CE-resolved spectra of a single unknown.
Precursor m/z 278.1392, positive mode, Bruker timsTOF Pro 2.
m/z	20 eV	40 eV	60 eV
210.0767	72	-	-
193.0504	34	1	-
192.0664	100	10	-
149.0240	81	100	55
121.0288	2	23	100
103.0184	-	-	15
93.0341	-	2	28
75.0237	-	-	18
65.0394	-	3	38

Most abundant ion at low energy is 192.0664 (C10H10NO3+); at high energy it is 121.0288 (C7H5O2+).
Name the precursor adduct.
[M+H]+
Label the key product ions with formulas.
210.0767 C10H12NO4+; 193.0504 C10H9O4+; 192.0664 C10H10NO3+; 149.0240 C8H5O3+; 121.0288 C7H5O2+; 103.0184 C7H3O+; 93.0341 C6H5O+; 75.0237 C6H3+
Determine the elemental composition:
C15H19NO4
Name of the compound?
4-{[2-(cyclopentyloxy)ethyl]carbamoyl}benzoic acid
Please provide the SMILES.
C(=O)(O)c1ccc(C(=O)NCCOC2CCCC2)cc1
